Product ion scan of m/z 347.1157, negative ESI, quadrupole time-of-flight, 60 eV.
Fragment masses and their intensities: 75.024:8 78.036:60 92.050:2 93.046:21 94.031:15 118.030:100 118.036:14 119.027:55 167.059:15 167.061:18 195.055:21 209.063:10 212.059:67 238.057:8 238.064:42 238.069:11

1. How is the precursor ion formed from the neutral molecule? [M-H]-
2. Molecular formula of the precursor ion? C19H15N4O3-
3. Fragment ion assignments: 119.027 C6H3N2O-; 118.030 C7H4NO-; 78.036 C5H4N-
4. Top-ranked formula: C19H16N4O3
5. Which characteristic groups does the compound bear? amide, methoxy, benzene ring, pyridine
6. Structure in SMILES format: COc1ncccc1C(=O)Nc1cccc(C(=O)Nc2ccccn2)c1
7. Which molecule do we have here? 2-methoxy-N-{3-[(pyridin-2-yl)carbamoyl]phenyl}pyridine-3-carboxamide
